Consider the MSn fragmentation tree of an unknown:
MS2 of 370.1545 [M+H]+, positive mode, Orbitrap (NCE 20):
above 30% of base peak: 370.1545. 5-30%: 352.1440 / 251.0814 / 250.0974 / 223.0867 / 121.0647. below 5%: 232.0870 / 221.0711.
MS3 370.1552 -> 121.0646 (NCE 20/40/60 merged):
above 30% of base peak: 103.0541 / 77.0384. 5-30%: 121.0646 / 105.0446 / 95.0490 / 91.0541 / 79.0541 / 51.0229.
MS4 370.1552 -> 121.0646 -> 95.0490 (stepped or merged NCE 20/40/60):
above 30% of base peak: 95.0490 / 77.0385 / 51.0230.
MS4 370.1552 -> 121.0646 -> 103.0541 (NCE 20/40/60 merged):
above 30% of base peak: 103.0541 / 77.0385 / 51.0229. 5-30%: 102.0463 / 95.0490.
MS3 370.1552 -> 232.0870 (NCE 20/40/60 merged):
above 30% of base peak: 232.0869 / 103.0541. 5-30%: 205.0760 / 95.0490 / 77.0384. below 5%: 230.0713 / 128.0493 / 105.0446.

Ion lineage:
C23H20N3O2+ -(C15H11N3O)-> C8H9O+ -(C2H2)-> C6H7O+
C23H20N3O2+ -(C15H11N3O)-> C8H9O+ -(H2O)-> C8H7+
C23H20N3O2+ -(C8H10O2)-> C15H10N3+
What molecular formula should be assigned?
C23H19N3O2
Inferred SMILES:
c1ccc(C2COC(c3cccc(C4=NC(c5ccccc5)CO4)n3)=N2)cc1
